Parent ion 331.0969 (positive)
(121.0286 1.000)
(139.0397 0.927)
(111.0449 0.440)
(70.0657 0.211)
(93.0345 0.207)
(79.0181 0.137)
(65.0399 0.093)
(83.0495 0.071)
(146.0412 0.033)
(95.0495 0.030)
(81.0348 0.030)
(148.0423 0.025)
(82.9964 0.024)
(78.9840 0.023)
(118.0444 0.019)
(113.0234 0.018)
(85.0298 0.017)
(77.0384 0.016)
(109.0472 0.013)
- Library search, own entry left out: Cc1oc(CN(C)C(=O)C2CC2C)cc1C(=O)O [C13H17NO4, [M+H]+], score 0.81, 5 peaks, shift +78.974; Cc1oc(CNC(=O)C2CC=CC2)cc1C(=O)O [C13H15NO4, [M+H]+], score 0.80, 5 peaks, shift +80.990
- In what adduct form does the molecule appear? [M+H]+
- Uncharged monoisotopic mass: 330.0886
- Anyone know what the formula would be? C13H18N2O6S
- What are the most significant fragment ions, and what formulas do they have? 139.0397 C7H7O3+, 121.0286 C7H5O2+, 111.0449 C6H7O2+
- Translate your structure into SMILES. Cc1oc(CNC(=O)C2CCCN2S(C)(=O)=O)cc1C(=O)O
- Which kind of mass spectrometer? Bruker timsTOF Pro 2
- CE: 60 eV
- Collision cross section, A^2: 172.7
